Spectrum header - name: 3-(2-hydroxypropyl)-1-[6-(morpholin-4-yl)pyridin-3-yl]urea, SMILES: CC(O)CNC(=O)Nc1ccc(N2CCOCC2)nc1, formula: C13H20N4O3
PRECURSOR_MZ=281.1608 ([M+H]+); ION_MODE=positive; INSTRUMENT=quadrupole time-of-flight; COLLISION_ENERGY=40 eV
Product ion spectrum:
{"peakList": [[206.0929,542,"C10H12N3O2+"],[204.0770,23,"C10H10N3O2+"],[188.0819,56,"C10H10N3O+"],[180.1140,22,"C9H14N3O+"],[162.0668,999,"C8H8N3O+"],[160.0512,56,"C8H6N3O+"],[136.0877,38,"C7H10N3+"],[136.0524,22,"C6H6N3O+"],[135.0559,58,"C7H7N2O+"],[134.0716,23,"C7H8N3+"],[119.0243,103,"C6H3N2O+"]]}
CCS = 170.3
